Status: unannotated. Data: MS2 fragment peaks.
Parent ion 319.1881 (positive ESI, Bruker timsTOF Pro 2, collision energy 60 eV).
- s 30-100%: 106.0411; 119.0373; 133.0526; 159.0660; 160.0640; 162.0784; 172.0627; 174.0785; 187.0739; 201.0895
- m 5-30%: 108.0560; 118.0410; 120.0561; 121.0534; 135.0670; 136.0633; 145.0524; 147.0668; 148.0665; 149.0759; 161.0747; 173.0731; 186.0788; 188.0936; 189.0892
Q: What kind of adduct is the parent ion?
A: [M+H]+
Q: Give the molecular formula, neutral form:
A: C15H22N6O2
Q: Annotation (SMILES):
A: CC(C)OCC1CN(c2ncnc(-n3cccn3)c2N)CCO1
Q: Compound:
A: 4-{2-[(propan-2-yloxy)methyl]morpholin-4-yl}-6-(1H-pyrazol-1-yl)pyrimidin-5-amine
